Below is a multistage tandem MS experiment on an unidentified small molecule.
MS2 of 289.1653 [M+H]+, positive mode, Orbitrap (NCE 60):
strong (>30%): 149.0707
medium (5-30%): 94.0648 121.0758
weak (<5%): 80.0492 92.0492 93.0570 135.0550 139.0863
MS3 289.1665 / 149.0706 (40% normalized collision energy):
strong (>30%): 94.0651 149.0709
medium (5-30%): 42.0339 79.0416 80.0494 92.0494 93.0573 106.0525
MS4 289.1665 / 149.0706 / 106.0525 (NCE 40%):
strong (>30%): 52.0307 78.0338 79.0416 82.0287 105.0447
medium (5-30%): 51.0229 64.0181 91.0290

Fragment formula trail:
C15H21N4O2+, minus C7H12N2O gives C8H9N2O+, minus C2H3O gives C6H6N2+
Question: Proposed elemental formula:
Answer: C15H20N4O2
Question: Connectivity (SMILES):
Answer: CN(C)c1ccc(C(=O)N2CCN(C3CC3)C(=O)C2)cn1
